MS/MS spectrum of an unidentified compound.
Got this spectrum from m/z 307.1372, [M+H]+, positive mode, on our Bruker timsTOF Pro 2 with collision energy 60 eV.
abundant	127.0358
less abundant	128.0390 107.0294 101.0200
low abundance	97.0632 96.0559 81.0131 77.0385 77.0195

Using [M+H]+, the arithmetic 307.1372 - 1.0073 gives 306.1299 Da for M.
Considering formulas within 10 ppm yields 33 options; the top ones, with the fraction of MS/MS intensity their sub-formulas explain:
C12H17F3N4O2 -1.4 ppm, 100%
C15H16F2N4O +2.3 ppm, 100%
C13H21F2N2O2P -3.1 ppm, 100%
C12H20F2N4OS -8.7 ppm, 100%
Peak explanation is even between C15H16F2N4O and C12H17F3N4O2. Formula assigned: C15H16F2N4O (+2.3 ppm, RDBE 9).
Can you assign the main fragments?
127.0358 C7H5F2+, loss of C8H12N4O
107.0294 C7H4F+, loss of C8H13FN4O
96.0559 C4H6N3+, loss of C11H11F2NO
Annotated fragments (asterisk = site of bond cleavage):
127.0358 *Cc1cc(F)ccc1F
96.0559 *Nc1c(C)cnn1*
The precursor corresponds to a C15H16F2N4O species with structure Cc1cnn(Cc2cc(F)ccc2F)c1NC(=O)NC1CC1.
